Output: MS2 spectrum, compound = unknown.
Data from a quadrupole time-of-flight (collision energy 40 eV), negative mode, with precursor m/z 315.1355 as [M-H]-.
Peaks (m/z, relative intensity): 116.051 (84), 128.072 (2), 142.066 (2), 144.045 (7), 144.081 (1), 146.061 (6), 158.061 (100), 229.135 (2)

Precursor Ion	C17H19N2O4-
Fragments	158.061 C10H8NO-; 146.061 C9H8NO-; 144.045 C9H6NO-; 116.051 C8H6N-
Formula	C17H20N2O4
Groups	carboxylic acid; amide; benzene ring
Smiles	CC(=O)N1c2ccccc2CC1C(=O)N(CC(=O)O)CC1CC1
